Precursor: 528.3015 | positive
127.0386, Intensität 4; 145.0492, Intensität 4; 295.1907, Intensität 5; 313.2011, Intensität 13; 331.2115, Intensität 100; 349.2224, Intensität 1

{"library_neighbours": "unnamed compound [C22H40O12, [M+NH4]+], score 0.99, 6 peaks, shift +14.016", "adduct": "[M+NH4]+", "candidate_formulas": "C23H42O12 (+0.1 ppm), C25H36F6N2O2 (-0.8 ppm), C20H42F4N4O2S2 (-1.7 ppm), C20H34N10O6 (+2.7 ppm); 110 CHNOPSFCl formulas within 5 ppm", "formula": "C23H42O12", "precursor_ion": "C23H46NO12+", "fragments": "331.2115 C17H31O6+; 313.2011 C17H29O5+; 295.1907 C17H27O4+; 145.0492 C6H9O4+; 127.0386 C6H7O3+", "class": "Lipids and lipid-like molecules > Saccharolipids", "smiles": "CC(C)CCCCCCCC(=O)OCC1OC(OC2OC(CO)C(O)C(O)C2O)C(O)C(O)C1O", "instrument": "Orbitrap ID-X", "collision_energy": "NCE 15%"}
